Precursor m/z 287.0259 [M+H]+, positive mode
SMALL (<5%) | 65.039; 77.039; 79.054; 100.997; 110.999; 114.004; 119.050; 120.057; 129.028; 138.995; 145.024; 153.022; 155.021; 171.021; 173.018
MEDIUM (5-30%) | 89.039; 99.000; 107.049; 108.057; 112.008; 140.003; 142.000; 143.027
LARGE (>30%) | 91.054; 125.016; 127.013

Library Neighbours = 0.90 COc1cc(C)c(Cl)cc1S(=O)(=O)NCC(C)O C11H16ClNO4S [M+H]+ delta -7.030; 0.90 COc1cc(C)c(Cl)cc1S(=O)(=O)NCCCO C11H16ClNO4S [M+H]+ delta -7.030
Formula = C11H11ClN2O3S
Diagnostic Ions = 125.016 = chlorobenzyl, 77.039 = phenyl
Smiles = COc1cc(C)c(Cl)cc1S(=O)(=O)n1ccnc1
Instrument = Bruker timsTOF Pro 2
Collision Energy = 40 eV
Ccs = 160.4
